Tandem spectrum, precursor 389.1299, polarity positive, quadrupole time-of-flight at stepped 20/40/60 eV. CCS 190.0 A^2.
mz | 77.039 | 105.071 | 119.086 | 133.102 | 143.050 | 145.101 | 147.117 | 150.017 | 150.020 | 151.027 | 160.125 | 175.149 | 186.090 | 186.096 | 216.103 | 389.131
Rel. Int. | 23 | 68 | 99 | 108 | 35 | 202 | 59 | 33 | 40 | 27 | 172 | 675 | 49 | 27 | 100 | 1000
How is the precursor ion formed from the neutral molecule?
[M+K]+
Which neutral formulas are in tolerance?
C18H26N2O3S (+0.9 ppm), C14H26N2O8 (-6.2 ppm), C17H29Cl2FN2 (-7.0 ppm), C14H28ClN4O2P (+8.3 ppm); 52 CHNOPSFCl formulas within 10 ppm
What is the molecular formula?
C18H26N2O3S
Q: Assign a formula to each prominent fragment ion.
175.149 C13H19+, 160.125 C12H16+, 145.101 C11H13+
Deduced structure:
Cc1nnc(C(C)S(=O)(=O)Cc2c(C)cc(C(C)(C)C)cc2C)o1
